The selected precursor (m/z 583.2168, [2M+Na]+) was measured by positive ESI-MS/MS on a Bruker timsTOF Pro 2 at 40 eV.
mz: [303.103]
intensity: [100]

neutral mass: 280.1136
formula: C13H14F2N4O
fragments: 303.103 C13H14F2N4NaO+
